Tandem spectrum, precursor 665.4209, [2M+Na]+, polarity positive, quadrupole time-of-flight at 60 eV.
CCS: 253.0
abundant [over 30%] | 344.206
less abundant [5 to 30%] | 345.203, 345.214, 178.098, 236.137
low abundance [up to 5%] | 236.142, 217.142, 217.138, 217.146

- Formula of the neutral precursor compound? C16H27N5O2
- What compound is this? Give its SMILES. CCCC(=O)NCC(=O)N1CCCC1c1nncn1CC(C)C
